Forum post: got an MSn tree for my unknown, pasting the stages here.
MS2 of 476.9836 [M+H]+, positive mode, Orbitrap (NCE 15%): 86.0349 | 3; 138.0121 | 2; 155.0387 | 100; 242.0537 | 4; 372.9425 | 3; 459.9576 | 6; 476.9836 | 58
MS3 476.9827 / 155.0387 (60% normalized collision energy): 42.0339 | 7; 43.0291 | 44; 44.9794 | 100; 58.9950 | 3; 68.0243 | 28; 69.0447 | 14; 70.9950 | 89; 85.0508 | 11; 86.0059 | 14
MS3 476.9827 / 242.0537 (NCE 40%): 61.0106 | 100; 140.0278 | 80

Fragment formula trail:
C14H18BrN6O2S3+, minus C9H11BrN2O2S2 gives C5H7N4S+
{"formula": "C14H17BrN6O2S3", "class": "Benzene and substituted derivatives / Benzenesulfonamides", "smiles": "NC(N)=Nc1nc(CSCCN=CNS(=O)(=O)c2ccc(Br)cc2)cs1", "name": "Ebrotidine"}
